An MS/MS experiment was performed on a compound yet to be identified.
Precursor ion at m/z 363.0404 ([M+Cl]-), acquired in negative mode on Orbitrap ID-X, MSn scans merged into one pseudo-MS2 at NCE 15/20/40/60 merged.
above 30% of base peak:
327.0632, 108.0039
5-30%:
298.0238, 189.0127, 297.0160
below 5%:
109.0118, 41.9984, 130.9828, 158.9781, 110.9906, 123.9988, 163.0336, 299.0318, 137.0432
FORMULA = C17H16N2OS2
SMILES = C(=O)(Nc1ccc2nc(C)sc2c1)c1cccc(SCC)c1
